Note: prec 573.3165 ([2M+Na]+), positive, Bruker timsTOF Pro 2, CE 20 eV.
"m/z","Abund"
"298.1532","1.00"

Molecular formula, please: C15H21N3O2. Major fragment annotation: 298.1532 C15H21N3NaO2+.
